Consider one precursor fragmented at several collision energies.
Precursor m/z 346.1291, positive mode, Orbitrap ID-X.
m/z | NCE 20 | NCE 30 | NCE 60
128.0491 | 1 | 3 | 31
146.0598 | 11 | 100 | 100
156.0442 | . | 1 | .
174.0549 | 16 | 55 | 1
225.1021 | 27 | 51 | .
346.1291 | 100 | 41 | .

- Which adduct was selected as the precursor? [M+H]+
- Top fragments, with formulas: 225.1021 C14H13N2O+; 128.0491 C9H6N+
- Which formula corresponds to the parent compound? C19H15N5O2
- Enter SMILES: N#Cc1nccnc1OC1CCN(C(=O)c2nccc3ccccc23)C1
